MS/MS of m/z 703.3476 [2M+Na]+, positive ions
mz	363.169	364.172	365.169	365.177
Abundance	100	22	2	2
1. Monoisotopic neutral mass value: 340.1787
2. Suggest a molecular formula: C20H24N2O3
3. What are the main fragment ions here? 363.169 C20H24N2NaO3+
4. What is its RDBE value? 10
5. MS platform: Bruker timsTOF Pro 2
6. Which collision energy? 20 eV
7. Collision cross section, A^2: 251.5
